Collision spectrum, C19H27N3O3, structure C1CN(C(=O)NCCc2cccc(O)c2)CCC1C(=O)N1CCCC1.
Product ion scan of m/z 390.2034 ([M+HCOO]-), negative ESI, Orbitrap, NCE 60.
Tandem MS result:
41.9981   22 (CNO-) | 44.9977   100 | 107.0498   54 (C7H7O-) | 119.0497   5 (C8H7O-) | 162.0555   40 (C9H8NO2-)
